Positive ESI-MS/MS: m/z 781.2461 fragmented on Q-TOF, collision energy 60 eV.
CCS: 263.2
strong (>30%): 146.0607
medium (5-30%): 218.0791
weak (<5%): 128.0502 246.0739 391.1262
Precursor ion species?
[2M+H]+
Mass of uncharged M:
390.1191
Precursor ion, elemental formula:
C40H35F6N4O6+
Annotate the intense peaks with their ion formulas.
218.0791 C10H11F3NO+
Peak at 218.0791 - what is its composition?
C10H11F3NO+
Elemental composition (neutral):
C20H17F3N2O3
Ring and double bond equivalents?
12
Moieties:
amide; lactam; benzene ring; trifluoromethyl
Proposed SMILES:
O=C1CC(C(=O)N2CCCc3cc(OC(F)(F)F)ccc32)c2ccccc2N1
